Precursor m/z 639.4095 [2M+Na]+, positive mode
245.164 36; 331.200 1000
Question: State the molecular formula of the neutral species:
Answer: C17H28N2O3
Question: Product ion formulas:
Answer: 331.200 C17H28N2NaO3+, 245.164 C15H21N2O+
Question: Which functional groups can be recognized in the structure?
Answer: lactone; amide; tertiary amine
Question: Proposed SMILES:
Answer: CC1CC(N2CCCN(C(=O)CC3CCCC3)CC2)C(=O)O1
Question: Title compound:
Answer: 3-[4-(2-cyclopentylacetyl)-1,4-diazepan-1-yl]-5-methyloxolan-2-one
Question: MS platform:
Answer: Bruker timsTOF Pro 2
Question: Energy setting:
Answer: 40 eV
Question: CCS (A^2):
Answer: 250.1
